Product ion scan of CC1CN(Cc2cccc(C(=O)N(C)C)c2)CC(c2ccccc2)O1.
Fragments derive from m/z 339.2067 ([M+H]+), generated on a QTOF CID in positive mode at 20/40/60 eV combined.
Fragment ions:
Intense (above 30% of base peak) | 119.0497 [C8H7O+],339.2075 [C21H27N2O2+],91.0547 [C7H7+]
Moderate (5-30%) | 282.1494 [C18H20NO2+],177.1154 [C11H15NO+],132.0813 [C9H10N+],162.0920 [C10H12NO+],321.1967 [C21H25N2O+],130.0659 [C9H8N+]
Faint (below 5%) | 294.1495 [C19H20NO2+],276.1392 [C19H18NO+],120.0811 [C8H10N+],117.0578 [C8H7N+],176.1078 [C11H14NO+]
